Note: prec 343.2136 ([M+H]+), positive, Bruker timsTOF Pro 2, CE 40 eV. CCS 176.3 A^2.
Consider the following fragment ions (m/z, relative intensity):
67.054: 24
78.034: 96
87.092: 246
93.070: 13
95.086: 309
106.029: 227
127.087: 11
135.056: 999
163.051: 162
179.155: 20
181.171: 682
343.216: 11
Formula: C19H26N4O2. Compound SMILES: O=C(NCC(=O)N1CCN(C2CC3CCC2C3)CC1)c1ccccn1.
